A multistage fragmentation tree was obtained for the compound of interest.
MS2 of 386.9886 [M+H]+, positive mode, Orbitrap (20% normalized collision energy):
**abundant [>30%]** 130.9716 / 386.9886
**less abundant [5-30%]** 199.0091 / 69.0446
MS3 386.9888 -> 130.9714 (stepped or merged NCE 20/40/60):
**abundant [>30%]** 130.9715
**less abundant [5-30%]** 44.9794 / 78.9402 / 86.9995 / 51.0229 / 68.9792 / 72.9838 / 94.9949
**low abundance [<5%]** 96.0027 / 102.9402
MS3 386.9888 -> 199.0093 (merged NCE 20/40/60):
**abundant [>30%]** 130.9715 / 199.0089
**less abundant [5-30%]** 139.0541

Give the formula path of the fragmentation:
C16H14Cl3N2OS+ -(C11H10Cl2N2O)-> C5H4ClS+
formula: C16H13Cl3N2OS
smiles: Clc1ccc(C(Cn2ccnc2)OCc2ccsc2Cl)c(Cl)c1
name: Tioconazole
